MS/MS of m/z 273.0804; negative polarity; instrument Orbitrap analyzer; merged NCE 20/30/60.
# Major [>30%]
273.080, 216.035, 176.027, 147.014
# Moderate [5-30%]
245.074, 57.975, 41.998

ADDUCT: [M-H]-
CANDIDATE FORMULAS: C12H18O5S (+0.7 ppm), C14H15N2O2P (+2.1 ppm), C13H14N4OS (-4.2 ppm), C9H16F2O7 (+4.6 ppm), C13H20ClO2P (-4.6 ppm); 16 CHNOPSFCl formulas within 5 ppm
FORMULA: C13H14N4OS
FRAGMENTS: 245.074 C13H13N2OS-, 216.035 C11H8N2OS-, 176.027 C8H6N3S-, 41.998 CNO-
SMILES: O=C(Nc1snnc1-c1ccccc1)C1CCCN1
